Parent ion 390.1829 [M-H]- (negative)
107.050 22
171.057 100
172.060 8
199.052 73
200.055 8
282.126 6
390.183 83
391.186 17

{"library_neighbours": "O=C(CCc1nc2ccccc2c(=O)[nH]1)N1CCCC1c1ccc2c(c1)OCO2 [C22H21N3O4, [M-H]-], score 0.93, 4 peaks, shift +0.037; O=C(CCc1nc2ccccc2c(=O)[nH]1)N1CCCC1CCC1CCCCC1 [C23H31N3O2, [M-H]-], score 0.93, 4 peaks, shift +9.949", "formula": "C23H25N3O3", "precursor_ion": "C23H24N3O3-", "fragments": "282.126 C16H16N3O2-; 199.052 C11H7N2O2-; 171.057 C10H7N2O-; 107.050 C7H7O-", "name": "2-{3-[4-(4-methylphenoxy)piperidin-1-yl]-3-oxopropyl}-3,4-dihydroquinazolin-4-one", "smiles": "Cc1ccc(OC2CCN(C(=O)CCc3nc4ccccc4c(=O)[nH]3)CC2)cc1", "instrument": "Bruker timsTOF Pro 2", "collision_energy": "20/40/60 eV combined", "ccs": "200.1"}
